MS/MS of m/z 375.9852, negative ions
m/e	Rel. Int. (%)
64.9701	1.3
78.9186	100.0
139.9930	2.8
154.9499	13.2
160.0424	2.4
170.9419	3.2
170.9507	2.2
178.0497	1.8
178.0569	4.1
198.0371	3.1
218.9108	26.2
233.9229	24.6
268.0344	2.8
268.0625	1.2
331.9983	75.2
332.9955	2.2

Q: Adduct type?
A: [M-H]-
Q: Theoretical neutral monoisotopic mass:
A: 376.9933
Q: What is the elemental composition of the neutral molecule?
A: C13H16BrNO5S
Q: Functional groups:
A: carboxylic acid; sulfonamide; benzene ring; aryl bromide
Q: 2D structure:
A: O=C(O)c1ccc(S(=O)(=O)NCC2CCCOC2)c(Br)c1
Q: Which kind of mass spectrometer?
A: Bruker timsTOF Pro 2
Q: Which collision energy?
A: 40 eV
Q: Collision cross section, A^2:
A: 179.6
